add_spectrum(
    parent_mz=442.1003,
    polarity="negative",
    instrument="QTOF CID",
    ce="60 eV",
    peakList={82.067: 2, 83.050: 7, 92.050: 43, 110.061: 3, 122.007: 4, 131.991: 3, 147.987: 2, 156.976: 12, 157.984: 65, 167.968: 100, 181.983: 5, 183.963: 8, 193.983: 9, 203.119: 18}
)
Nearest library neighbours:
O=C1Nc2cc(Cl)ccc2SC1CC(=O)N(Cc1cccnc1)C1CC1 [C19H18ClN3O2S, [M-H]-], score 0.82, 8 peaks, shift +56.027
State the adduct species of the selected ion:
[M-H]-
Q: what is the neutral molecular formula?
C22H22ClN3O3S
Note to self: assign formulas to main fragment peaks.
203.119 C12H15N2O-; 193.983 C9H5ClNS-; 183.963 C7H3ClNOS-; 167.968 C7H3ClNS-; 157.984 C6H5ClNS-; 156.976 C9HOS-; 92.050 C6H6N-; 83.050 C5H7O-
Title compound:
1-[2-(6-chloro-3-oxo-3,4-dihydro-2H-1,4-benzothiazin-2-yl)acetyl]-N-phenylpiperidine-3-carboxamide
Suggested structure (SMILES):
O=C(Nc1ccccc1)C1CCCN(C(=O)CC2Sc3ccc(Cl)cc3NC2=O)C1
